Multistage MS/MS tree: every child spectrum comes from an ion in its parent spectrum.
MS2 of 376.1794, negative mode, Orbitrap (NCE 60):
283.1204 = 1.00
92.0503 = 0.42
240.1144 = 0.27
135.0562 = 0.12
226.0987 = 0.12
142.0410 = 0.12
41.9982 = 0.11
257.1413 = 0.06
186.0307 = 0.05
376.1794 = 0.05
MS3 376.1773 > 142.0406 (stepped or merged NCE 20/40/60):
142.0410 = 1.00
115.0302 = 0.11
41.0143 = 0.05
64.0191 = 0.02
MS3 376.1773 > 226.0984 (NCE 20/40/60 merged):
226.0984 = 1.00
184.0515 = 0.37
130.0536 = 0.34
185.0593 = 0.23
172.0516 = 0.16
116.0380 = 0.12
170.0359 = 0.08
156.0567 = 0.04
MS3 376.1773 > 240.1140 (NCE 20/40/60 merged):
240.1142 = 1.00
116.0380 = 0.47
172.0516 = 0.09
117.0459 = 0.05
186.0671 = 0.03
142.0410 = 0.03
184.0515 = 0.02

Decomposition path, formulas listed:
C21H22N5O2- -(C13H18N2O2)-> C8H4N3-
C21H22N5O2- -(C8H10N2O)-> C13H12N3O-
C21H22N5O2- -(C7H8N2O)-> C14H14N3O-
ADDUCT	[M-H]-
FORMULA	C21H23N5O2
SMILES	O=C(c1ccc2nc[nH]c2c1)N1CCC(Cn2nc3c(cc2=O)CCC3)CC1
NAME	2-{[1-(1H-1,3-benzodiazole-5-carbonyl)piperidin-4-yl]methyl}-2H,3H,5H,6H,7H-cyclopenta[c]pyridazin-3-one
